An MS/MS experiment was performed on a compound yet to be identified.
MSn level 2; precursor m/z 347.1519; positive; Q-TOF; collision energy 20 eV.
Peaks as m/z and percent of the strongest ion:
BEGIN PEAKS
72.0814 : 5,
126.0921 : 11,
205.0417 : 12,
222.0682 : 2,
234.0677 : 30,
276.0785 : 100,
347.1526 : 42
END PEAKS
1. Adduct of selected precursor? [M+H]+
2. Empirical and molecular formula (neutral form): C17H19FN4O3
3. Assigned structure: N(CCC(=O)N1CCCC1)C(=O)c1nn(-c2ccccc2F)cc1O
